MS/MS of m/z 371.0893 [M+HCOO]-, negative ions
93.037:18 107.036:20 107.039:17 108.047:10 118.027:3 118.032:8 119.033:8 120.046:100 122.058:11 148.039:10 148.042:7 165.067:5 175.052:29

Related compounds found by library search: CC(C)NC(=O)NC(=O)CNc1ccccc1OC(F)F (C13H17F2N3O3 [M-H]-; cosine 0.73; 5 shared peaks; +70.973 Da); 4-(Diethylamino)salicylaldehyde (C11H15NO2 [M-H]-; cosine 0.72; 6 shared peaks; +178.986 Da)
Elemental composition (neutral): C15H16F2N2O2S
Ion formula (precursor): C16H17F2N2O4S-
Structure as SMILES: O=C(CNc1ccccc1OC(F)F)NCCc1cccs1
Which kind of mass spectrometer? Bruker timsTOF Pro 2
CE: 60 eV
CCS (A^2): 176.9
